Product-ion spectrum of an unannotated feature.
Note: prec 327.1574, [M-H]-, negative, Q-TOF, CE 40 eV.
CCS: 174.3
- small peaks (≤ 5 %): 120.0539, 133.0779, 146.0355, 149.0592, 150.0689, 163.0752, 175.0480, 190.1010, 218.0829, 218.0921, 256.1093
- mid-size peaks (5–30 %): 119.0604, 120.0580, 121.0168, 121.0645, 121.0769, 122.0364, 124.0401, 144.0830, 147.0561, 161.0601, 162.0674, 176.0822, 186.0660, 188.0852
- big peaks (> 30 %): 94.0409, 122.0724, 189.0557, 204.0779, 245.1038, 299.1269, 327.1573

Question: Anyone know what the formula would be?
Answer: C16H20N6O2
Question: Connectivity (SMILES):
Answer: CN1C(=O)CC(C(=O)N2CCCc3n[nH]cc32)C1c1nccn1C
